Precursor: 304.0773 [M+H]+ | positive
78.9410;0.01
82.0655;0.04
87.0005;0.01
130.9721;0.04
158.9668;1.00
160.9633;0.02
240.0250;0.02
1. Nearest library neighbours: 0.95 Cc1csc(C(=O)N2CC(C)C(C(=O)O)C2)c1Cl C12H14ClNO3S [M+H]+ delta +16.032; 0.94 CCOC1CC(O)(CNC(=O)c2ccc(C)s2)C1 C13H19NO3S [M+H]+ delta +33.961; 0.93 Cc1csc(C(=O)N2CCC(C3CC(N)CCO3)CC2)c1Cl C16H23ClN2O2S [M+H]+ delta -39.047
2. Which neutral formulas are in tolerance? C13H18ClNO3S (+1.4 ppm), C14H11ClFN5 (+4.4 ppm), C11H15ClFN5S (-6.8 ppm), C11H17ClF3NOS (+9.5 ppm); 53 CHNOPSFCl formulas within 10 ppm
3. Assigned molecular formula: C13H18ClNO3S
4. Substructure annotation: amide, alcohol, thiophene, aryl chloride
5. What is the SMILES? CCOC1CC(O)(CNC(=O)c2scc(C)c2Cl)C1
6. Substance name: 3-chloro-N-[(3-ethoxy-1-hydroxycyclobutyl)methyl]-4-methylthiophene-2-carboxamide
7. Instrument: Bruker timsTOF Pro 2
8. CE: 40 eV
9. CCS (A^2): 167.3
